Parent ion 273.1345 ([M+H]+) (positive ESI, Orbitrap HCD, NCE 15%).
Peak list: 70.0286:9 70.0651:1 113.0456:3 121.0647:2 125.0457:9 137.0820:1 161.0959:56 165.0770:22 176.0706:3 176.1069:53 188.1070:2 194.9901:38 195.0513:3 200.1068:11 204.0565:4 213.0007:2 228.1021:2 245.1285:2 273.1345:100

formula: C14H16N4O2
smiles: COc1ccc(C2CCN(C(=O)c3cn[nH]n3)C2)cc1
